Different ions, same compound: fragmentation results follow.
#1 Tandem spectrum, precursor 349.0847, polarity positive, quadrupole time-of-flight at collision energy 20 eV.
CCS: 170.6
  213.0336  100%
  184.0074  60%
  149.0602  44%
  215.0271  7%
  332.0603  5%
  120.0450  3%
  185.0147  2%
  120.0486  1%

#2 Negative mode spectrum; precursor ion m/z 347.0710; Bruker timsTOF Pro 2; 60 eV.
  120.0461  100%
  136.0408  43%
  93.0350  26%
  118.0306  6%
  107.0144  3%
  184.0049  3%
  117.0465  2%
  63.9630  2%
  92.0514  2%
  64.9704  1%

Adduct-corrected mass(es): 348.0774 from 349.0847 as [M+H]+; 348.0783 from 347.0710 as [M-H]-.
formula: C16H16N2O5S
fragments: from the [M+H]+ precursor, 332.0603 C16H14NO5S+; 184.0074 C7H6NO3S+; 149.0602 C9H9O2+
name: 4-{[(2,3-dihydro-1,4-benzodioxin-6-yl)methyl]sulfamoyl}benzamide
smiles: NC(=O)c1ccc(S(=O)(=O)NCc2ccc3c(c2)OCCO3)cc1
